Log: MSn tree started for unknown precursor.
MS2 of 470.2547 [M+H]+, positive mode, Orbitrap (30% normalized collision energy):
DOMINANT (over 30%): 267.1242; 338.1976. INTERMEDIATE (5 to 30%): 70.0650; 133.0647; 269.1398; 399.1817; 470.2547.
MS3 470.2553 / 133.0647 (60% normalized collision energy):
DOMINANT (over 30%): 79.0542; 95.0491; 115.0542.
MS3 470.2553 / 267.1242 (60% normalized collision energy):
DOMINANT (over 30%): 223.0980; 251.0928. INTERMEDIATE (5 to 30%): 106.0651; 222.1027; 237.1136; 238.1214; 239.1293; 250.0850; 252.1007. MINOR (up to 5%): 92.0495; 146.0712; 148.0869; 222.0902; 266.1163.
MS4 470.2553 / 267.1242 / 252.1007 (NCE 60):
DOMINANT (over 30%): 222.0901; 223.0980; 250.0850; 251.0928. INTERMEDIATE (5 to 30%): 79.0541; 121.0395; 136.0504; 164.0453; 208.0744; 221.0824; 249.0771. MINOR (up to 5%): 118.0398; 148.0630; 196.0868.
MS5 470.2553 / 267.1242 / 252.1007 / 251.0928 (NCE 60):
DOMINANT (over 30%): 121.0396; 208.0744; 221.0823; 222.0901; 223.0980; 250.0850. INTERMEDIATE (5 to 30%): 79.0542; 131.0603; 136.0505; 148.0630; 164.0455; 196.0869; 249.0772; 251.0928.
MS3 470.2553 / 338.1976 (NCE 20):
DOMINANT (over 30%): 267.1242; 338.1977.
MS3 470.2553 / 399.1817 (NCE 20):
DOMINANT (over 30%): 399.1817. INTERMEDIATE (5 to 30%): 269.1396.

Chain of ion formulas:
C28H32N5O2+, minus C19H23N5O gives C9H9O+
C28H32N5O2+, minus C13H17NO gives C15H15N4O+, minus CH3 gives C14H12N4O+, minus H gives C14H11N4O+
C28H32N5O2+, minus C9H8O gives C19H24N5O+
C28H32N5O2+, minus C4H9N gives C24H23N4O2+
Question: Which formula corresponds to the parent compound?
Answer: C28H31N5O2
Question: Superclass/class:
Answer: Organoheterocyclic compounds > Pyrrolopyrimidines
Question: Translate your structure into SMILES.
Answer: CC1(C)C(=O)N(C2CCc3c(O)cccc32)c2nc(Nc3cccc(CN4CCCC4)c3)ncc21
